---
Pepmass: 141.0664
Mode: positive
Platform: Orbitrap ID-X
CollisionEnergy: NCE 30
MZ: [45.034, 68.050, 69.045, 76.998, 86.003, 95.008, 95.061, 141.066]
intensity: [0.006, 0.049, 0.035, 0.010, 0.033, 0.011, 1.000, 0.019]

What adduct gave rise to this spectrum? [M+H]+
Which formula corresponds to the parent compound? C6H8N2O2
Note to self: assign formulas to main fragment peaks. 95.061 C5H7N2+, 69.045 C3H5N2+
2D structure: CC(C(=O)O)n1cccn1
Compound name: 2-(1H-pyrazol-1-yl)propanoic acid
